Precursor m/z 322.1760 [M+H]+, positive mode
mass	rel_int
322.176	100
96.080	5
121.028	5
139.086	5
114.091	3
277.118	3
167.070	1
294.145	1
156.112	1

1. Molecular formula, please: C16H23N3O4
2. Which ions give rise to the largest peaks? 139.086 C7H11N2O+, 121.028 C7H5O2+, 96.080 C6H10N+
3. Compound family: Benzoic acids and derivatives
4. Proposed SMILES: CCOC(=O)c1ccc(OC(=O)CCCCCN=C(N)N)cc1
5. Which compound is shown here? gabexate
6. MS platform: Orbitrap ID-X
7. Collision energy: 20% (normalized)
